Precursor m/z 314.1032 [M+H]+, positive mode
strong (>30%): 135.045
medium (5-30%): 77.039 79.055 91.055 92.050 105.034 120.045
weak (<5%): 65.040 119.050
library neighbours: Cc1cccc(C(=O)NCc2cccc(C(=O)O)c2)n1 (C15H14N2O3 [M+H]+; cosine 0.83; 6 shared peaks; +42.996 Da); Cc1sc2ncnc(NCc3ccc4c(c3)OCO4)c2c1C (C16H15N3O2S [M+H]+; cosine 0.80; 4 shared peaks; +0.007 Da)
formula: C17H15NO5
smiles: O=C(CCc1ccc2c(c1)OCO2)Nc1ccccc1C(=O)O
instrument: Bruker timsTOF Pro 2
collision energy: 60 eV
ccs: 173.2
